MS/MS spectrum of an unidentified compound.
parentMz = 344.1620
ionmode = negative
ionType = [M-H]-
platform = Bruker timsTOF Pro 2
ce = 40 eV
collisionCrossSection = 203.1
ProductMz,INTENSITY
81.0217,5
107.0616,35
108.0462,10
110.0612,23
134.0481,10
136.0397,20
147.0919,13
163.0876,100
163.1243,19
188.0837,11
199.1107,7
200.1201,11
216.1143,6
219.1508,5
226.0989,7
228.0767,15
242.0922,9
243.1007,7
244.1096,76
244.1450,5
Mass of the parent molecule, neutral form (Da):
345.1689
Which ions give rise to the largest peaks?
244.1096 C13H14N3O2-, 163.0876 C9H11N2O-, 107.0616 C6H7N2-
Which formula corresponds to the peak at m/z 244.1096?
C13H14N3O2-
To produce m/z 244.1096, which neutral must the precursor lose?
C5H8O2
Which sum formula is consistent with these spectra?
C18H23N3O4
Degree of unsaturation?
9
Groups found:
carboxylic acid; amide; furan; pyrazole
Translate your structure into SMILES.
Cc1oc(CNC(=O)c2cc(C3CC3)n(C(C)(C)C)n2)cc1C(=O)O
